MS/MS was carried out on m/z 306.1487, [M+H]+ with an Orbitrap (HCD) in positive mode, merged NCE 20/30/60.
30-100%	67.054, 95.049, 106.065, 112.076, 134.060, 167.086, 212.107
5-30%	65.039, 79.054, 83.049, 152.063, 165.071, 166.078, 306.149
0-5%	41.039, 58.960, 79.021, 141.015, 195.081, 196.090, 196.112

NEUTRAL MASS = 305.1416
PRECURSOR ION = C20H20NO2+
FRAGMENTS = 212.107 C14H14NO+, 167.086 C13H11+, 95.049 C6H7O+
FORMULA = C20H19NO2
RDBE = 12
GROUPS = amide, benzene ring, furan
SMILES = O=C(NCCc1ccoc1)C(c1ccccc1)c1ccccc1
